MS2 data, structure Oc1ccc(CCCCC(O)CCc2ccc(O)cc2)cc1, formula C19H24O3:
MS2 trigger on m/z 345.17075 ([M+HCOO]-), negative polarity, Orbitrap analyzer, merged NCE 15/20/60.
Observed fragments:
> 30 %: 299.16367
5–30 %: 44.99782 106.04221 121.06559 177.09160 181.04998
≤ 5 %: 93.03464
